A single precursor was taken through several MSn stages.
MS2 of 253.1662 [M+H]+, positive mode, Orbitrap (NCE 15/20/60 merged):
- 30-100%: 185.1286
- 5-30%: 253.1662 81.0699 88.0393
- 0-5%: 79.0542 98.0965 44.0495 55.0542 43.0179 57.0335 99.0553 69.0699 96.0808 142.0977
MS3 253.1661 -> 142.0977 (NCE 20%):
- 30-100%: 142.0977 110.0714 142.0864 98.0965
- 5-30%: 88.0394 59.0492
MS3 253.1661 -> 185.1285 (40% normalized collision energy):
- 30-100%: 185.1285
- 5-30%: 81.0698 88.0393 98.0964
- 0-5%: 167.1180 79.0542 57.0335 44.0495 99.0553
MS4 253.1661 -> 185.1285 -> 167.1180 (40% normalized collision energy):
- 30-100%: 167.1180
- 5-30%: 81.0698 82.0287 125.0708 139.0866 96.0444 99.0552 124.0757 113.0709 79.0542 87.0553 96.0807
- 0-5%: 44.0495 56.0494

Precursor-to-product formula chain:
C12H21N4O2+ -(C3H4N2)-> C9H17N2O2+ -(H2O)-> C9H15N2O+
FORMULA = C12H20N4O2
SMILES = O=C(NCCn1ccnc1)N1CCCC(CO)C1
